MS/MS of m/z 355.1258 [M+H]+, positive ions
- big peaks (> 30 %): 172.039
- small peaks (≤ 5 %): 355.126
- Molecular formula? C17H17F3N2O3
- Write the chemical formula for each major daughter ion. 172.039 C10H6NO2+
- Which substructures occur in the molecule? amide, alcohol, benzene ring, trifluoromethyl
- SMILES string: c1cc(-c2cnco2)ccc1C(=O)N1CCCC(O)(C(F)(F)F)CC1
- Which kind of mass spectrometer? Orbitrap ID-X
- Which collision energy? NCE 30
